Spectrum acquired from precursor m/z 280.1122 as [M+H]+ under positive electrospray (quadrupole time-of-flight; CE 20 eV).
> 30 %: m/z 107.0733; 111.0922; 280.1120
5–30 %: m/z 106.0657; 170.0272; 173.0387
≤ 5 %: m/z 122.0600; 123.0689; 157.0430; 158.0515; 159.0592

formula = C13H17N3O2S
smiles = c1ccc(NS(=O)(=O)c2cn(CCC)cn2)cc1C
name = N-(3-methylphenyl)-1-propyl-1H-imidazole-4-sulfonamide
